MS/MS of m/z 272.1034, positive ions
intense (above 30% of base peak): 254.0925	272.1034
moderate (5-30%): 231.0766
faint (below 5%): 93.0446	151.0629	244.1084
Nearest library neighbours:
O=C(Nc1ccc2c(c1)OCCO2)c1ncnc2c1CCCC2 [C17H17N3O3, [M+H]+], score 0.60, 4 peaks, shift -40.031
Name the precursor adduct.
[M+H]+
Determine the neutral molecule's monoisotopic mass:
271.0957
Which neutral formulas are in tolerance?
C7H19ClN5O2P (-1.3 ppm), C14H13N3O3 (+1.6 ppm), C12H15F2N3S (+2.4 ppm), C11H14FN3O4 (-2.6 ppm), C9H14ClN7O (+4.8 ppm); 12 CHNOPSFCl formulas within 5 ppm
Predicted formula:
C14H13N3O3
Top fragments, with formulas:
254.0925 C14H12N3O2+
Losses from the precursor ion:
H2O (water) to 254.0925
Identify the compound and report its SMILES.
Cc1nccc(C(=O)Nc2ccc3c(c2)OCCO3)n1
Instrument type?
Orbitrap ID-X
Which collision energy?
NCE 20
